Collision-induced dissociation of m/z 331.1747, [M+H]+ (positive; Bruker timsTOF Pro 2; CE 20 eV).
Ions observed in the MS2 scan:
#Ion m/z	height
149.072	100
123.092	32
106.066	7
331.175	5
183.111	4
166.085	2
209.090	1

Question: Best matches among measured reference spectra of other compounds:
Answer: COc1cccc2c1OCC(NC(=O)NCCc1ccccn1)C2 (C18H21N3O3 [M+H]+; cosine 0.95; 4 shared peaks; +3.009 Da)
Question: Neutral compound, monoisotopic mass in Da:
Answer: 330.1667
Question: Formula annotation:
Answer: C15H21F3N4O
Question: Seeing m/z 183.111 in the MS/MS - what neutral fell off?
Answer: C8H8N2O
Question: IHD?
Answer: 6
Question: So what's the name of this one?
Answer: 3-[(3-methylpyridin-2-yl)methyl]-1-[1-(2,2,2-trifluoroethyl)piperidin-4-yl]urea
Question: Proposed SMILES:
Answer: Cc1cccnc1CNC(=O)NC1CCN(CC(F)(F)F)CC1
